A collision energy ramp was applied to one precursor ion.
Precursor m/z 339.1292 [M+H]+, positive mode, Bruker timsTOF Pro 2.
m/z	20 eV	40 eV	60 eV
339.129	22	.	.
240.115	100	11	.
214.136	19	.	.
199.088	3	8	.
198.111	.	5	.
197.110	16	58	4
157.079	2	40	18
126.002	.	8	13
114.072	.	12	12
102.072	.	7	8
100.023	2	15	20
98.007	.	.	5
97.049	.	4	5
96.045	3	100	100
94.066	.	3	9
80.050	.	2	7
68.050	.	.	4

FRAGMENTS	240.115 C11H15FN3O2+, 214.136 C10H17FN3O+, 114.072 C6H9FN+
FORMULA	C15H19FN4O2S
SMILES	Cc1cc(CN2CC(F)CC2CNC(=O)Nc2ccsc2)on1
